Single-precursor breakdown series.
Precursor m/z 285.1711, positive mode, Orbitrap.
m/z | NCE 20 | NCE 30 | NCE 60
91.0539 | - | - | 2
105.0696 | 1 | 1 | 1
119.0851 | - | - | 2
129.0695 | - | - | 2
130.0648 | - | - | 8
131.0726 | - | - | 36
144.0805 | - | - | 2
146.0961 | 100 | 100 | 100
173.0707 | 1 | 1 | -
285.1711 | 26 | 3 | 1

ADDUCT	[M+H]+
FRAGMENTS	146.0961 C10H12N+, 131.0726 C9H9N+
FORMULA	C16H20N4O
SMILES	Cc1ccc2c(c1)N(Cc1nnc3n1CCOCC3)CC2
NAME	6-methyl-1-({5H,6H,8H,9H-[1,2,4]triazolo[4,3-d][1,4]oxazepin-3-yl}methyl)-2,3-dihydro-1H-indole
